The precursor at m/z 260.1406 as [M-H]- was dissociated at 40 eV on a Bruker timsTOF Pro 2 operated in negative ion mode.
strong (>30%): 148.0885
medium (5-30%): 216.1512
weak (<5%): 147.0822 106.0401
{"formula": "C14H19N3O2", "fragments": "216.1512 C13H18N3-, 148.0885 C8H10N3-, 106.0401 C5H4N3-", "smiles": "Cc1cc(N2CCCC(C(=O)O)C2)nc(C2CC2)n1"}
